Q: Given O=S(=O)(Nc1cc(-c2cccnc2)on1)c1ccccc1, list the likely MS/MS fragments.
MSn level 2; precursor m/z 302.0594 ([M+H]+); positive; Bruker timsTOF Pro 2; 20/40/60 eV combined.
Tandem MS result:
[79.0424, 0.11]
[104.0500, 0.07]
[105.0452, 0.20]
[117.0452, 0.02]
[121.0401, 0.79]
[144.0562, 0.03]
[160.0510, 0.05]
[161.0593, 1.00]
[302.0602, 0.51]
